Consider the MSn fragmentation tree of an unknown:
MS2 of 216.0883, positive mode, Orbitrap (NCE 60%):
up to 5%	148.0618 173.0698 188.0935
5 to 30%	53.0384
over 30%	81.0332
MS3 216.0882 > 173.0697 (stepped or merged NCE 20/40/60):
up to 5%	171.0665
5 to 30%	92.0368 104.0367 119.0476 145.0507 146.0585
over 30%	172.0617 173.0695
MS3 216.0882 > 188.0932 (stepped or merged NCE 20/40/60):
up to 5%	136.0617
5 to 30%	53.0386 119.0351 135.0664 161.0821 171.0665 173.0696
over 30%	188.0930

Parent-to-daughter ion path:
C10H10N5O+ -(CO)-> C9H10N5+
adduct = [M+H]+
formula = C10H9N5O
np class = Alkaloids; Pseudoalkaloids; Purine alkaloids
smiles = c1coc(CNc2ncnc3nc[nH]c23)c1
name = kinetin
